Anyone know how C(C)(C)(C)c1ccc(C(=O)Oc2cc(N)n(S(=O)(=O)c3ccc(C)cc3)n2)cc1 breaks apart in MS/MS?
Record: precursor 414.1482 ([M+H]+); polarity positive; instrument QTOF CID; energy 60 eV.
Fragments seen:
Product m/z: 91.0551 105.0707 115.0549 117.0707 118.0786 131.0864 133.1021 146.0736 161.0969
norm. int.: 136 169 20 43 231 35 118 361 1000
annotation: [C7H7+] - [C9H7+] [C9H9+] [C9H10+] [C10H11+] [C10H13+] - [C11H13O+]
